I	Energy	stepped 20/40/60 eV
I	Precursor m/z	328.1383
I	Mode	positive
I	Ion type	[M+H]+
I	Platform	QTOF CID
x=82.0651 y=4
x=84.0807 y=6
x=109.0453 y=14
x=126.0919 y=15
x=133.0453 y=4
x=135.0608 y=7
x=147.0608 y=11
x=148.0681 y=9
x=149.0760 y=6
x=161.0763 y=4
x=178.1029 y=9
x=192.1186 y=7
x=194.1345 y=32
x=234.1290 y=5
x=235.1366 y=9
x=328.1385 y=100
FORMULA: C16H22FNO3S
SMILES: CCS(=O)(=O)CC(=O)N1CCC(Cc2cccc(F)c2)CC1
NAME: 2-(ethanesulfonyl)-1-{4-[(3-fluorophenyl)methyl]piperidin-1-yl}ethan-1-one
